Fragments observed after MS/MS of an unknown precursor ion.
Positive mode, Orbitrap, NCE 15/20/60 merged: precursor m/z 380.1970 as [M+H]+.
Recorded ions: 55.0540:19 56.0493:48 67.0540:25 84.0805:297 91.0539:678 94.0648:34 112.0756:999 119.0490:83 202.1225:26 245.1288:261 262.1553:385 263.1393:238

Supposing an [M+H]+ ion, M works out to 380.1970 - 1.0073 = 379.1897 Da.
Q: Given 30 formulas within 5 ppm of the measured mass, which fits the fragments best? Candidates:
C22H25N3O3 +0.3 ppm, 100%
C12H23F2N9O3 +1.4 ppm, 100%
C15H25N9OS -1.5 ppm, 100%
Result: C22H25N3O3 (+0.3 ppm, RDBE 12). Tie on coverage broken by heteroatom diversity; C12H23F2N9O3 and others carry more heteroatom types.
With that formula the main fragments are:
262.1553 C14H20N3O2+, loss of C8H6O
245.1288 C14H17N2O2+, loss of C8H9NO
119.0490 C8H7O+, loss of C14H19N3O2
112.0756 C6H10NO+, loss of C16H16N2O2
91.0539 C7H7+, loss of C15H19N3O3; benzyl/tropylium
84.0805 C5H10N+, loss of C17H16N2O3; tetrahydropyridinium (piperidine type)
56.0493 C3H6N+, loss of C19H20N2O3
Cleaved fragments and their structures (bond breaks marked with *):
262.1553 *NC(=O)N1CCC(C(=O)NCc2ccccc2)CC1
119.0490 *C1COc2ccccc21
91.0539 *Cc1ccccc1
84.0805 *C1CCN(*)CC1
Everything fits O=C(NCc1ccccc1)C1CCN(C(=O)NC2COc3ccccc32)CC1, a C22H25N3O3 molecule.
